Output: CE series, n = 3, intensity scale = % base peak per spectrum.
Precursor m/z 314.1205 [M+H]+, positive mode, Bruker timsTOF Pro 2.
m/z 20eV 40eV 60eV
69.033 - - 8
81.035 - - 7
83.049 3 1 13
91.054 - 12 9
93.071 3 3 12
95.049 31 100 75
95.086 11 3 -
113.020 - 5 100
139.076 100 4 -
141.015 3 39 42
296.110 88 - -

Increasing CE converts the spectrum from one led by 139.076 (C8H11O2+) to one led by 113.020 (C6H3F2+).
1. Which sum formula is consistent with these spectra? C15H17F2NO4
2. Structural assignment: O=C(NCC(C(=O)O)C1CCOCC1)c1cc(F)cc(F)c1
